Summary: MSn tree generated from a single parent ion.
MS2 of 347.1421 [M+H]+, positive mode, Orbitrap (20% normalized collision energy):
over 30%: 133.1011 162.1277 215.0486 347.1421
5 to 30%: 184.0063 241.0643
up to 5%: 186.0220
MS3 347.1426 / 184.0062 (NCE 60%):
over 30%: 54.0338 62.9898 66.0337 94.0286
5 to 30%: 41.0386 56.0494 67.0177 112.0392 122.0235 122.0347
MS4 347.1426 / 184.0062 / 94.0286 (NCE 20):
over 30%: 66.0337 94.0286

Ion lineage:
C18H23N2O3S+, minus C11H17N gives C7H6NO3S+
FORMULA	C18H22N2O3S
SMILES	Cc1ccc(C)c(C(C)N(C)C(=O)c2ccc(S(C)(=O)=O)nc2)c1
